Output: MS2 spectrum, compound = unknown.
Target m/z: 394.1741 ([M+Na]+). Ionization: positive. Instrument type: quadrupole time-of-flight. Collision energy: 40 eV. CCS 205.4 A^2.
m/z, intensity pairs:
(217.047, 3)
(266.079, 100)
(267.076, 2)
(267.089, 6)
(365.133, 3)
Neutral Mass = 371.1845
Precursor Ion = C20H25N3NaO4+
Fragments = 266.079 C14H13NNaO3+
Formula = C20H25N3O4
Rdbe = 10
Groups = amide, benzene ring, indole, piperidine
Smiles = CCOc1cc2c(c3[nH]c(C(=O)N4CCC(C(N)=O)CC4)cc13)OC(C)C2
